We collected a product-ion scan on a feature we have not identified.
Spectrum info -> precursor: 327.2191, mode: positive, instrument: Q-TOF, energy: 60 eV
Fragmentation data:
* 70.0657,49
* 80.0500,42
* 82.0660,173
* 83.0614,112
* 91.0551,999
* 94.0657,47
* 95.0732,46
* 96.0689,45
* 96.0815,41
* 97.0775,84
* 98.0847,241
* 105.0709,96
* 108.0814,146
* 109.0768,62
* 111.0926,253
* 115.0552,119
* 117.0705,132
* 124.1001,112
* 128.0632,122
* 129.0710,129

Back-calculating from [M+H]+, 327.2191 - 1.0073 yields a neutral mass of 326.2118 Da.
Of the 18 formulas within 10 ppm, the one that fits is C19H26N4O (+3.6 ppm, RDBE 9).
Product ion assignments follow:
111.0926 C6H11N2+, loss of C13H16N2O
108.0814 C7H10N+, loss of C12H17N3O
98.0847 C5H10N2+, loss of C14H17N2O
91.0551 C7H7+, loss of C12H20N4O; benzyl/tropylium
82.0660 C5H8N+, loss of C14H19N3O
Explained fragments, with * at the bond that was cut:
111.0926 *CN1CCN(C)C(*)C1
98.0847 *C1CN(*)CCN1C
91.0551 *C(*)c1ccccc1
It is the C19H26N4O compound drawn as Cc1noc(C2CN(CCC3CC3c3ccccc3)CCN2C)n1.
Other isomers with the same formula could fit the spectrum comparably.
